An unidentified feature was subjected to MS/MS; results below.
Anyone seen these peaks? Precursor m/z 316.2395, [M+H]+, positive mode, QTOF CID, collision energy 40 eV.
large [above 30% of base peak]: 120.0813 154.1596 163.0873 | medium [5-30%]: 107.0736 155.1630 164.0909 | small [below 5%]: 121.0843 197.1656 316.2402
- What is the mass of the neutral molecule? 315.2311
- Best-matching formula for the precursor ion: C19H30N3O+
- Top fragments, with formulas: 163.0873 C9H11N2O+; 154.1596 C10H20N+; 120.0813 C8H10N+; 107.0736 C7H9N+
- Which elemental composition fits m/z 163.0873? C9H11N2O+
- Which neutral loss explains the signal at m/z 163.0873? C10H19N
- What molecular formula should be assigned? C19H29N3O
- Double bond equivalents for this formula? 7
- Present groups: urea, pyridine, piperidine
- SMILES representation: Cc1ccncc1CCNC(=O)N1CCC2(CCCCC2)CC1
